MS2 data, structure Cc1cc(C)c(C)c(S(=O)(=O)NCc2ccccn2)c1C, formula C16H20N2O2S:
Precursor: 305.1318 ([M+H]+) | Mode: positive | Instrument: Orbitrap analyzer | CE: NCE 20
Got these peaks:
{107.0604, 3} {108.0682, 2} {133.1013, 7} {151.1117, 12} {161.1073, 4} {171.0223, 76} {287.1216, 2} {305.1320, 100}
